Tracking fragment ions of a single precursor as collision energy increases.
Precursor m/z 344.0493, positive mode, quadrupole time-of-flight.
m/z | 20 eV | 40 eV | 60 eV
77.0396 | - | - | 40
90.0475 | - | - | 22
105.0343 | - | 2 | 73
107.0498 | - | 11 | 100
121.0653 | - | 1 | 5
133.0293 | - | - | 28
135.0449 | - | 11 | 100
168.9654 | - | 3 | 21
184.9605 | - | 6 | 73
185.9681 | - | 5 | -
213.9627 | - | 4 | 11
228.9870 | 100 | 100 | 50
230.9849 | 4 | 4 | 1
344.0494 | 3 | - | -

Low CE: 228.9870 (C9H10BrO2+) most intense. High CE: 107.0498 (C7H7O+) most intense.
1. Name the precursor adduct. [M+H]+
2. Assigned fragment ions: 228.9870 C9H10BrO2+, 213.9627 C8H7BrO2+, 184.9605 C7H6BrO+, 168.9654 C7H6Br+, 135.0449 C8H7O2+, 133.0293 C8H5O2+, 107.0498 C7H7O+, 105.0343 C7H5O+
3. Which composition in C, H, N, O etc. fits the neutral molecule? C14H18BrNO4
4. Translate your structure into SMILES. COc1ccc(CN2CCCC2C(=O)O)c(Br)c1OC
